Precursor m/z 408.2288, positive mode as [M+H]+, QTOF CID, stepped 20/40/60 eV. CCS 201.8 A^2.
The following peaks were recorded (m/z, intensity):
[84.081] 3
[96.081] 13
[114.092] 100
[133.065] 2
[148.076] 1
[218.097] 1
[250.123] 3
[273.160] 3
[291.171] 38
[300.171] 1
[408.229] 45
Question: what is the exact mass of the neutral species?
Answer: 407.2209
Question: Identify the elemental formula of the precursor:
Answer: C24H30N3O3+
Question: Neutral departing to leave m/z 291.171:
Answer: C8H7N
Question: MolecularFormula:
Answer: C24H29N3O3
Question: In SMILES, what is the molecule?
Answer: COc1ccc(C(CNC(=O)CN2CCCC(O)C2)c2c[nH]c3ccccc23)cc1
